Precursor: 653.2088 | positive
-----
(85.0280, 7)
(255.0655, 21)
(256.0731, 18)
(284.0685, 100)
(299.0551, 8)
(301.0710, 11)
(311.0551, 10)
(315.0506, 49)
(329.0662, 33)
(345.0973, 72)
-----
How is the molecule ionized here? [M+H]+. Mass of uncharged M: 652.2003. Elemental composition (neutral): C30H36O16. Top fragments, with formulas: 345.0973 C18H17O7+; 315.0506 C16H11O7+; 284.0685 C16H12O5+. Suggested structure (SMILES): c1(-c2cc(OC)c(OC)c(OC)c2)cc(=O)c2c(O)cc(OC3OC(COC4OC(C)C(O)C(O)C4O)C(O)C(O)C3O)cc2o1. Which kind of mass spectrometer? Orbitrap ID-X. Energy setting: 60% (normalized).
